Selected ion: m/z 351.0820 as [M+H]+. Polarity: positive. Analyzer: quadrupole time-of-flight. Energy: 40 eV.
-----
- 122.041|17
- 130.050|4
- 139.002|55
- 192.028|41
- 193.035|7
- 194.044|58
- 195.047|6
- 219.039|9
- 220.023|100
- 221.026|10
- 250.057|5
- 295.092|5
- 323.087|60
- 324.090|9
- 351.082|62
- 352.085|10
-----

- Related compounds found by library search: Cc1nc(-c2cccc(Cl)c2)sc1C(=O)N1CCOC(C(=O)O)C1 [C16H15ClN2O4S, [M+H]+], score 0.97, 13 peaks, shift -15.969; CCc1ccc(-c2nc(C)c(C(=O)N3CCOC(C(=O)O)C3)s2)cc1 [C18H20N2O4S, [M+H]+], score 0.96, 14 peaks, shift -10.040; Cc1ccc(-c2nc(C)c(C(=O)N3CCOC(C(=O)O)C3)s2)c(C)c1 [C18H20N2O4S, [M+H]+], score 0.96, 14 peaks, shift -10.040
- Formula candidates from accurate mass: C17H11FN6S (-0.8 ppm), C13H22ClF3OS2 (-1.6 ppm), C16H15FN2O4S (+3.0 ppm), C7H14F4N8S2 (+8.1 ppm); 131 CHNOPSFCl formulas within 10 ppm
- What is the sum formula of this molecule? C16H15FN2O4S
- Peak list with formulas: 323.087 C15H16FN2O3S+, 295.092 C14H16FN2O2S+, 220.023 C11H7FNOS+, 219.039 C11H8FN2S+, 194.044 C10H9FNS+, 192.028 C10H7FNS+, 139.002 C6H3O4+, 130.050 C5H8NO3+
- Deduced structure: Cc1nc(-c2ccc(F)cc2)sc1C(=O)N1CCOC(C(=O)O)C1
